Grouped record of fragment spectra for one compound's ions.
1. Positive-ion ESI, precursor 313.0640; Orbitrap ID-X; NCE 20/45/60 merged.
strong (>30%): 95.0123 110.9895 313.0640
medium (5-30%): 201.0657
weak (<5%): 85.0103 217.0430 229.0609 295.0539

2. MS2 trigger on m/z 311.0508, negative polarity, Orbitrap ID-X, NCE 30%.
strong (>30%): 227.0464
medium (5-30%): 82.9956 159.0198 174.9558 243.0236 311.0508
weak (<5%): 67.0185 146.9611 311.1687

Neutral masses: 312.0567 from 313.0640 as [M+H]+; 312.0581 from 311.0508 as [M-H]-.
- Formula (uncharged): C16H12N2O3S
- Fragmentation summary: from the [M+H]+ precursor, 229.0609 C12H9N2O3+; 201.0657 C11H9N2O2+; 110.9895 C5H3OS+; 95.0123 C5H3O2+; 85.0103 C4H5S+
- Connectivity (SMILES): O=C(Nc1ccc(NC(=O)c2cccs2)cc1)c1ccco1
